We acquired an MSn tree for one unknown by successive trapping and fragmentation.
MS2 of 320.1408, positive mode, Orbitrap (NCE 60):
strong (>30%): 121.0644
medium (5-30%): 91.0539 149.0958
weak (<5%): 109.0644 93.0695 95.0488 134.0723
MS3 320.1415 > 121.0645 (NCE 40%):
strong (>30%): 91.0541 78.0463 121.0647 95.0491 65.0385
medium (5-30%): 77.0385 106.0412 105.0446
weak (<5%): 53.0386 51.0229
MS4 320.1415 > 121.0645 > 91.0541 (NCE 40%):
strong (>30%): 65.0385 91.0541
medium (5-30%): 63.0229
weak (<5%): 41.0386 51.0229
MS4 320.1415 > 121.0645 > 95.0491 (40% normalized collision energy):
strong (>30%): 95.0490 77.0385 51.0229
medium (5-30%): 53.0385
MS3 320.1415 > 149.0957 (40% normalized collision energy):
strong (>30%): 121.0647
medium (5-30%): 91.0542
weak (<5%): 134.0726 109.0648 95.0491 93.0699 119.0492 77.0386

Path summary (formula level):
C18H23ClNO2+ -(C10H14ClNO)-> C8H9O+ -(CH2O)-> C7H7+
C18H23ClNO2+ -(C10H14ClNO)-> C8H9O+ -(C2H2)-> C6H7O+
C18H23ClNO2+ -(C8H10ClNO)-> C10H13O+
Which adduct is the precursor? [M+H]+
Predicted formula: C18H22ClNO2
Give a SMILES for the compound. c1(Cl)ccc(C(O)CNC(CC)c2ccc(OC)cc2)cc1
